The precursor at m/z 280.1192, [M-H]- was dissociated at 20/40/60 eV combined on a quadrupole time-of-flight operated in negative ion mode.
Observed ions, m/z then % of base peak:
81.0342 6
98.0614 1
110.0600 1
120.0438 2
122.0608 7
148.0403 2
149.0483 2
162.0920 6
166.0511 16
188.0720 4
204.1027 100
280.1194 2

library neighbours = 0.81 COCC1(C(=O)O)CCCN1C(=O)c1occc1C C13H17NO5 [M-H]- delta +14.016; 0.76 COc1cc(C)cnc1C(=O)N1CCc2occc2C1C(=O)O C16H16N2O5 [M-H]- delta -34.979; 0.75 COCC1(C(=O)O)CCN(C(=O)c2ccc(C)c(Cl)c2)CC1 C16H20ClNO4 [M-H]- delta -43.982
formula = C14H19NO5
groups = carboxylic acid; amide; methoxy; furan
smiles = COC(C)(C)CC(=O)N1CCc2occc2C1C(=O)O
